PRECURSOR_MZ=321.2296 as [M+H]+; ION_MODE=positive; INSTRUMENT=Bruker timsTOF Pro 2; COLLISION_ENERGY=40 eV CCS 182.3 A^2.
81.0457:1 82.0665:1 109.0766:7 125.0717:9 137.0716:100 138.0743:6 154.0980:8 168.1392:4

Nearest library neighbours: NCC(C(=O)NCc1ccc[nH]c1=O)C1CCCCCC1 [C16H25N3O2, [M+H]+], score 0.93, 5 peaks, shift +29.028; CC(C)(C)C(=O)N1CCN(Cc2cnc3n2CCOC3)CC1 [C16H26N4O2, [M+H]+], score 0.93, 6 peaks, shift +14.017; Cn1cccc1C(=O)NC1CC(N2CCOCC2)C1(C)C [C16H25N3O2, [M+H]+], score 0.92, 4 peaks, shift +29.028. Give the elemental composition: C17H28N4O2. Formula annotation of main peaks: 154.0980 C7H12N3O+; 137.0716 C7H9N2O+; 125.0717 C6H9N2O+. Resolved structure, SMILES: NCC(C(=O)NCc1cnc2n1CCOC2)C1CCCCCC1.
